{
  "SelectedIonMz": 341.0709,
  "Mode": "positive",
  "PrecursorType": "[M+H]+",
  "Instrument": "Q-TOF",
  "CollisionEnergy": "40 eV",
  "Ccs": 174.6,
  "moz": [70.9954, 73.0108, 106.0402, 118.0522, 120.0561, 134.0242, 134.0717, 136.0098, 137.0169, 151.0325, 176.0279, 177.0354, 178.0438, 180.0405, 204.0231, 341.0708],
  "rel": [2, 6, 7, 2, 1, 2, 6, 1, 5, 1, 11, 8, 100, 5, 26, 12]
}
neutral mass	340.0630
precursor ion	C16H13N4O3S+
fragments	204.0231 C9H6N3OS+; 178.0438 C8H8N3S+; 176.0279 C8H6N3S+
formula	C16H12N4O3S
rdbe	13
groups	amide, benzene ring, thiazole, pyrimidine
name	N-(1,3-dioxaindan-5-yl)-4-methyl-2-(pyrimidin-2-yl)-1,3-thiazole-5-carboxamide
smiles	c1ccnc(-c2nc(C)c(C(=O)Nc3ccc4c(c3)OCO4)s2)n1
